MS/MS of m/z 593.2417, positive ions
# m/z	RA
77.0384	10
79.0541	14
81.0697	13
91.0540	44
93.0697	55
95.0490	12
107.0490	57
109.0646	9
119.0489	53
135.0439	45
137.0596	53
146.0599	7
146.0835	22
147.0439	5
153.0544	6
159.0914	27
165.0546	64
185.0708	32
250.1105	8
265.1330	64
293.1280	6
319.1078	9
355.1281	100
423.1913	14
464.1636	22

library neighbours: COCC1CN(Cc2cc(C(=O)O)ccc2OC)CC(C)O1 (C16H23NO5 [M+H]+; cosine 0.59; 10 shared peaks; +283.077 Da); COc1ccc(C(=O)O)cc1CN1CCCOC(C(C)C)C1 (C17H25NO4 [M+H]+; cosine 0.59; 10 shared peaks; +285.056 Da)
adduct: [M+NH4]+
candidate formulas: C31H33N3O6S (-2.0 ppm), C25H32F3N3O9 (-2.1 ppm), C21H43Cl2F3N3O3PS (-2.3 ppm); 273 CHNOPSFCl formulas within 5 ppm
formula: C31H33N3O6S
precursor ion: C31H37N4O6S+
rdbe: 17
class: Benzenesulfonamides
groups: amide; methoxy; sulfonamide; carbamate; benzene ring; indole
smiles: COc1cc(C(=O)NS(=O)(=O)c2ccccc2C)ccc1Cc1cn(C)c2ccc(NC(=O)OC3CCCC3)cc12
name: zafirlukast
instrument: Orbitrap ID-X, MSn scans merged into one pseudo-MS2
collision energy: NCE 15/20/40/60 merged
